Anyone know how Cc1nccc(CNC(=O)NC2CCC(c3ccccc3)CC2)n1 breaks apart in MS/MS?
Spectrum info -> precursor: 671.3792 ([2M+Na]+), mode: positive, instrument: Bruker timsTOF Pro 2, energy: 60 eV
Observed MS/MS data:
347.1828=100|124.0892=25|125.0904=16|172.0492=15
150.0631=12|83.0626=12|146.0703=11|124.0848=10
95.0604=8|203.0825=8|109.1027=7
